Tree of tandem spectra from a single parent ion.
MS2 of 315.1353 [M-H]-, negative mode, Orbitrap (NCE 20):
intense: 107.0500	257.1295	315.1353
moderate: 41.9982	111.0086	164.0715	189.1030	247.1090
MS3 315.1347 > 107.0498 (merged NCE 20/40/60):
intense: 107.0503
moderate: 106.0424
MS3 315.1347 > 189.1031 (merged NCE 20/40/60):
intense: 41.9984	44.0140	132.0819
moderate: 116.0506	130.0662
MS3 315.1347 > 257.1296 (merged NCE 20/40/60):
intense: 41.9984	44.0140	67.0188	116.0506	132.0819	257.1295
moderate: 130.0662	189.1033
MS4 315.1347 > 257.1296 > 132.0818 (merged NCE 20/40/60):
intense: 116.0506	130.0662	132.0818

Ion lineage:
C17H19N2O4- -(C10H12N2O3)-> C7H7O-
C17H19N2O4- -(C6H6O3)-> C11H13N2O-
C17H19N2O4- -(C2H2O2)-> C15H17N2O2- -(C6H7NO2)-> C9H10N-
From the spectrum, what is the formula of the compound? C17H20N2O4. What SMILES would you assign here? Cc1ccccc1OCC(=O)NCCCNC(=O)c1ccco1.
